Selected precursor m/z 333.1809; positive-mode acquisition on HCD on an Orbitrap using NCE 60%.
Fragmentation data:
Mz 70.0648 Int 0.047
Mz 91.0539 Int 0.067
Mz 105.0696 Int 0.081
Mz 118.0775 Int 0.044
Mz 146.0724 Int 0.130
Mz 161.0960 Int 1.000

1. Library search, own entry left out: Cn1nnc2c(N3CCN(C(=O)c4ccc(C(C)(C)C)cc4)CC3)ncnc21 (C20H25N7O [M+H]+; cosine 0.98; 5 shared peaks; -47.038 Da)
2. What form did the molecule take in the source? [M+H]+
3. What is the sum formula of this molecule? C18H24N2O4
4. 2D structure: CC(C)(C)c1ccc(C(=O)NCC(=O)NC(C(=O)O)C2CC2)cc1
